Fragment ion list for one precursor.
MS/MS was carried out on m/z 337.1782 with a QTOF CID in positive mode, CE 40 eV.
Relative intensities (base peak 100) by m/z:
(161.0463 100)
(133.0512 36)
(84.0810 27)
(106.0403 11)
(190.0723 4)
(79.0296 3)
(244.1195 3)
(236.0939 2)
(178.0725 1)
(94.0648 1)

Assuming [M+H]+, subtracting the adduct gives 337.1782 - 1.0073 = 336.1709 Da for the neutral.
formula_candidates=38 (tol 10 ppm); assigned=C18H20N6O; error=+3.2 ppm; rdbe=12
How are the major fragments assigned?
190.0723 C8H8N5O+, loss of C10H13N
161.0463 C7H5N4O+, loss of C11H16N2
133.0512 C6H5N4+, loss of C12H16N2O
84.0810 C5H10N+, loss of C13H11N5O; tetrahydropyridinium (piperidine type)
Matched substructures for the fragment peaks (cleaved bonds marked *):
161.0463 *C(=O)Cc1nc2ncccn2n1
133.0512 *Cc1nc2ncccn2n1
84.0810 *C1CCN(*)CC1
Structure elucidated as O=C(Cc1nc2ncccn2n1)N1CCC(Nc2ccccc2)CC1; its formula is C18H20N6O.
